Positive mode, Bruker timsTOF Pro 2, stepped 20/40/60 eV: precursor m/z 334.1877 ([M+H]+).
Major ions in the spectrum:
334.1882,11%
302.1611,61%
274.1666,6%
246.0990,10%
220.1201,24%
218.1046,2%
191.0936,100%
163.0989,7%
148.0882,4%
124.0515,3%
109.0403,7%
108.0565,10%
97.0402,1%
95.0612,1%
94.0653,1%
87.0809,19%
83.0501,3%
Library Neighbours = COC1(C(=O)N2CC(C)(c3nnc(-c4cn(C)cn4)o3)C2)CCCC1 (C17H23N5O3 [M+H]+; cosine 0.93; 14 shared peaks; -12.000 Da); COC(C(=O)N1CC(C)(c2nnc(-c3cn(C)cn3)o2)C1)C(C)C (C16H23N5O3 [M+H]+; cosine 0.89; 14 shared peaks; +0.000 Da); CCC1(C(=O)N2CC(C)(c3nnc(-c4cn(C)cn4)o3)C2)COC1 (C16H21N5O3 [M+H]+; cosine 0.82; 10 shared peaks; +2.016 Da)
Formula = C16H23N5O3
Fragments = 302.1611 C15H20N5O2+, 220.1201 C10H14N5O+, 191.0936 C9H11N4O+, 108.0565 C5H6N3+, 87.0809 C5H11O+
Smiles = CCC(C)(OC)C(=O)N1CC(C)(c2nnc(-c3cn(C)cn3)o2)C1
